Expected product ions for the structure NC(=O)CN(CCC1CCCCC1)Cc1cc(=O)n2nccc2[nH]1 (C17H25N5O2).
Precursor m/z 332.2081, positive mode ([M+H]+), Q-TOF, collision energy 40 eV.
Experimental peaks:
- 96.045 ... 4 C5H6NO+
- 98.061 ... 6 C5H8NO+
- 120.056 ... 3 C6H6N3+
- 148.051 ... 18 C7H6N3O+
- 149.083 ... 5 C7H9N4+
- 162.067 ... 5 C8H8N3O+
- 163.097 ... 3 C8H11N4+
- 177.077 ... 40 C8H9N4O+
- 191.093 ... 100 C9H11N4O+
- 287.187 ... 8 C16H23N4O+
CCS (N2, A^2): 180.5
